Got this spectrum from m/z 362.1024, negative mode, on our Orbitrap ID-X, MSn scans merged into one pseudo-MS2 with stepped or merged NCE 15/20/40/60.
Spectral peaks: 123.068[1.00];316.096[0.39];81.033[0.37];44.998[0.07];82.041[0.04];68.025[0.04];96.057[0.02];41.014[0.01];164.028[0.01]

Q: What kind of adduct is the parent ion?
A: [M+HCOO]-
Q: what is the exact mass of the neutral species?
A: 317.1043
Q: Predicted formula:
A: C15H16ClN5O
Q: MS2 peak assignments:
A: 316.096 C15H15ClN5O-; 123.068 C5H7N4-; 82.041 C3H4N3-; 81.033 C3H3N3-; 68.025 C2H2N3-
Q: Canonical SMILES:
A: O=C(NC1CCc2c(Cl)cccc21)N1CCn2cnnc2C1
